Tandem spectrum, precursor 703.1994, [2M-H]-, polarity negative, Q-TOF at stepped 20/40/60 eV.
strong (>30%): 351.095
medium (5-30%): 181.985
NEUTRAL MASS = 352.1028
FORMULA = C15H20N4O2S2
PRECURSOR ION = C30H39N8O4S4-
SMILES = c1cc(-c2nnc(NC(=O)NCCC3CC(OCC)C3)s2)cs1
